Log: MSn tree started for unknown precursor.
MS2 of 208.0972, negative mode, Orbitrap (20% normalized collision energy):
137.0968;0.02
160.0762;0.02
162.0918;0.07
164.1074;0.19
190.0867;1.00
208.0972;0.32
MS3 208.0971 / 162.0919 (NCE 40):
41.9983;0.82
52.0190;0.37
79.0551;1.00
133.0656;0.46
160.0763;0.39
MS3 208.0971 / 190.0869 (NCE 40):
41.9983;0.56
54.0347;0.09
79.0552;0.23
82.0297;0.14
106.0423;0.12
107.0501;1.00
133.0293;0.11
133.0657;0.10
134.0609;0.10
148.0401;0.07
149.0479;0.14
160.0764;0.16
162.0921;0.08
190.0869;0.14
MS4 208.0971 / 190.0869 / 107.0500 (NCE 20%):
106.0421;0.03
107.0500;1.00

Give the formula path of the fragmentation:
C11H14NO3-, minus CH2O2 gives C10H12NO-
C11H14NO3-, minus H2O gives C11H12NO2-, minus C4H5NO gives C7H7O-
1. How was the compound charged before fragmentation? [M-H]-
2. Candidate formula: C11H15NO3
3. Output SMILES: C(=O)(O)C1CC=CCC1C(=O)NC1CC1
